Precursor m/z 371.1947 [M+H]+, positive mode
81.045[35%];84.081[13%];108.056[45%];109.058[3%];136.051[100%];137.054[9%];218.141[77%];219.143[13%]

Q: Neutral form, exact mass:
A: 370.1866
Q: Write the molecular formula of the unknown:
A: C17H22N8O2
Q: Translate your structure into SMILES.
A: O=C(NC1CCCC1NC(=O)c1cnc(NC)cn1)c1cnc(NC)cn1
Q: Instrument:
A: Bruker timsTOF Pro 2
Q: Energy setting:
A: 40 eV
Q: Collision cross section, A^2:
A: 193.7
